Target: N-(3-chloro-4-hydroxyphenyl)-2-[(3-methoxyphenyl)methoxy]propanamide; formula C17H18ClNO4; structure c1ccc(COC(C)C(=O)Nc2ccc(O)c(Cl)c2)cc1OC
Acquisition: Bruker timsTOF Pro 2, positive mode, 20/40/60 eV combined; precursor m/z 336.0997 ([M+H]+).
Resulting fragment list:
121.065: 100.0 C8H9O+ / 156.022: 79.1 C7H7ClNO+ / 264.079: 32.8 C14H15ClNO2+ / 91.055: 22.3 C7H7+ / 336.100: 8.5 C17H19ClNO4+ / 77.039: 6.8 C6H5+ / 78.046: 4.4 C6H6+ / 93.057: 3.6 C6H7N+
290.095: 3.3 C16H17ClNO2+ / 106.041: 2.9 / 147.068: 2.6 C9H9NO+ / 120.045: 2.3 C7H6NO+ / 65.039: 2.3 C5H5+ / 228.043: 2.1 C10H11ClNO3+ / 146.060: 2.1 C9H8NO+
CCS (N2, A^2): 172.9
